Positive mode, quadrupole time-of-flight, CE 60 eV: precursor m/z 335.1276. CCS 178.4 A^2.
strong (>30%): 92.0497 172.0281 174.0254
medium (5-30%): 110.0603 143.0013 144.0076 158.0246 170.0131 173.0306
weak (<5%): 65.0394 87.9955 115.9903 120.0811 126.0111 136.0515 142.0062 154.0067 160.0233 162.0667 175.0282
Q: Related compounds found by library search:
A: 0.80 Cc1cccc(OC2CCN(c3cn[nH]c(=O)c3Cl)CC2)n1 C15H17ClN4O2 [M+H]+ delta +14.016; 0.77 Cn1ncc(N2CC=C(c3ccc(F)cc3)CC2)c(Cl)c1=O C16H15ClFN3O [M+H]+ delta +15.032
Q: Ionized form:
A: [M+H]+
Q: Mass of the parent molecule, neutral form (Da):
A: 334.1197
Q: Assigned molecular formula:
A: C16H19ClN4O2
Q: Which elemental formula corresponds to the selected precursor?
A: C16H20ClN4O2+
Q: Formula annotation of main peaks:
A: 172.0281 C6H7ClN3O+; 170.0131 C6H5ClN3O+; 162.0667 C8H8N3O+; 143.0013 C5H4ClN2O+; 120.0811 C8H10N+; 110.0603 C6H8NO+; 92.0497 C6H6N+
Q: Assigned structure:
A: c1ccc(OC2CCN(c3cnn(C)c(=O)c3Cl)CC2)nc1C
